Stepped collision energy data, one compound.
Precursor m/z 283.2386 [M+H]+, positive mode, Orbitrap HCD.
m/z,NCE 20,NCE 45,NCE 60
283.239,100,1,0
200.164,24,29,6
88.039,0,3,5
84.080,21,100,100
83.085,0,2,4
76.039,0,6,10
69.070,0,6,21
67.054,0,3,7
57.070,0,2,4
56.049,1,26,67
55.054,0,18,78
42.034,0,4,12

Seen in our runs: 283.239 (C16H31N2O2+) tops the low-energy scan, 84.080 (C5H10N+) tops the high-energy scan.
MS2 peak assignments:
200.164 C11H22NO2+, 84.080 C5H10N+, 69.070 C5H9+, 56.049 C3H6N+, 55.054 C4H7+, 42.034 C2H4N+
Formula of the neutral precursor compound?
C16H30N2O2
Best-matching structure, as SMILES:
C1N(C(=O)COC2CCNCC2)C(C)(C)CCC1(C)C
